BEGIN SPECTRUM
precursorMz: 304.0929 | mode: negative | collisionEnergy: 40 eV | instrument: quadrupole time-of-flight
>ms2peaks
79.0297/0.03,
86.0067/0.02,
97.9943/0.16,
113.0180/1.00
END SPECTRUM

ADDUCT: [M-H]-
FORMULA: C15H16FN3OS
SMILES: Cc1cnc(NC(=O)NC2CCCc3cc(F)ccc32)s1
